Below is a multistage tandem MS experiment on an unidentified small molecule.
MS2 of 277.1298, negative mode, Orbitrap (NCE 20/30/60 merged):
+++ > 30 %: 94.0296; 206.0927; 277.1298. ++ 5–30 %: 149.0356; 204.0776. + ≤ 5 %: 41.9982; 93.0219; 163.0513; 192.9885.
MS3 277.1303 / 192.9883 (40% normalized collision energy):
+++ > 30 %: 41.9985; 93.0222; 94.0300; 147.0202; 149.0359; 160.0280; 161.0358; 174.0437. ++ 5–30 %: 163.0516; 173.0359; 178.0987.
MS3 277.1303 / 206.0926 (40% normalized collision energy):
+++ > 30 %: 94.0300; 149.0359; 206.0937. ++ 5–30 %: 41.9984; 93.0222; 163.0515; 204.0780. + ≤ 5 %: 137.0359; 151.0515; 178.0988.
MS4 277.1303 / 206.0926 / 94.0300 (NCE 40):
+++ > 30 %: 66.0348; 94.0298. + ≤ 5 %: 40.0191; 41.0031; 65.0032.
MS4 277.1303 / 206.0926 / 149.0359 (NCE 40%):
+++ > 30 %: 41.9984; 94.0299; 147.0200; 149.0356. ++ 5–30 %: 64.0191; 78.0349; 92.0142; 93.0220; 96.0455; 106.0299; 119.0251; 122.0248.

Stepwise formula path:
C13H17N4O3-, minus C3H5NO gives C10H12N3O2-, minus C5H8N2O gives C5H4NO-
C13H17N4O3-, minus C3H5NO gives C10H12N3O2-, minus C3H7N gives C7H5N2O2-
What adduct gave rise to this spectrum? [M-H]-. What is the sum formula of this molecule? C13H18N4O3. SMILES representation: CCNC(=O)N1CCN(C(=O)c2cncc(O)c2)CC1.
